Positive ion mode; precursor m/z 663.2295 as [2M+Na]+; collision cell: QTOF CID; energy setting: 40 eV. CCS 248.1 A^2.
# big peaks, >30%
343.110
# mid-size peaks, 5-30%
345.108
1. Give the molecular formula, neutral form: C16H20N2O3S
